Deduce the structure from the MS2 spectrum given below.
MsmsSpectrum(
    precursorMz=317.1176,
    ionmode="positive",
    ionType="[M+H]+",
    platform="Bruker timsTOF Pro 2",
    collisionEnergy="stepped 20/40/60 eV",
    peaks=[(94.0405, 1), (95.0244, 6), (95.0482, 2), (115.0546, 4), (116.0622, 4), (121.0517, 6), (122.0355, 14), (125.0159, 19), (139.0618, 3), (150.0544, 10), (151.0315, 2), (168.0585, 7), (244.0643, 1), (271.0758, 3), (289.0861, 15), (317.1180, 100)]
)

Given [M+H]+, one obtains M = 317.1176 - 1.0073 = 316.1103 Da.
Accurate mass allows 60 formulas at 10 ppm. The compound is C16H17ClN4O (+3.9 ppm, 10 rings plus double bonds).
Observed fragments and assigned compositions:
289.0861 C14H14ClN4O+, loss of ethylene (C2H4)
271.0758 C14H12ClN4+, loss of C2H6O
168.0585 C9H11ClN+, loss of C7H7N3O
150.0544 C6H6N4O+, loss of C10H12Cl
125.0159 C7H6Cl+, loss of C9H12N4O; chlorobenzyl
122.0355 C5H4N3O+, loss of C11H14ClN
121.0517 C5H5N4+, loss of C11H13ClO
116.0622 C9H8+, loss of C7H10ClN4O
115.0546 C9H7+, loss of C7H11ClN4O
Fragment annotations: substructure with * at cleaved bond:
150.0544 *CNC(=O)c1cncnc1N
122.0355 *C(=O)c1cncnc1N
Conclusion: 4-amino-N-{[1-(4-chlorophenyl)cyclobutyl]methyl}pyrimidine-5-carboxamide, C16H17ClN4O, Nc1ncncc1C(=O)NCC1(c2ccc(Cl)cc2)CCC1.
